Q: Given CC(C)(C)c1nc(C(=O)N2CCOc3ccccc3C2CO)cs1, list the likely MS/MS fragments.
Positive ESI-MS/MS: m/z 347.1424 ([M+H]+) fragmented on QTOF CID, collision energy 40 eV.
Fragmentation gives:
MZ: 111.002, 111.986, 167.065, 168.049, 186.059, 196.067, 211.091
rel. int.: 2, 3, 53, 100, 4, 2, 68
annotation: C4H3N2S+, C4H2NOS+, C8H11N2S+, C8H10NOS+, -, C9H12N2OS+, C10H15N2OS+
